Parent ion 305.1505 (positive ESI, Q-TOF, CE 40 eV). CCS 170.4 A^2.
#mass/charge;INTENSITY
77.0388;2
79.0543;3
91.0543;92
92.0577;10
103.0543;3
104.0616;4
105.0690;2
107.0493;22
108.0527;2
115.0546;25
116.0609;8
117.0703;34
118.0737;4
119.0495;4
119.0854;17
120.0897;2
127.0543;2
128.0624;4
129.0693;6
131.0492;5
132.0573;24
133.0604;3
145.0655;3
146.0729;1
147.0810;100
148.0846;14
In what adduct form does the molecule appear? [M+H]+. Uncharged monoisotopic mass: 304.1423. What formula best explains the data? C16H20N2O4. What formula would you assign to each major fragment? 147.0810 C10H11O+, 132.0573 C9H8O+, 129.0693 C10H9+, 119.0854 C9H11+, 117.0703 C9H9+, 115.0546 C9H7+, 107.0493 C7H7O+, 91.0543 C7H7+. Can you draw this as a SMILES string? COc1cccc(C2(C(=O)N3CCC(O)(C(N)=O)C3)CC2)c1.
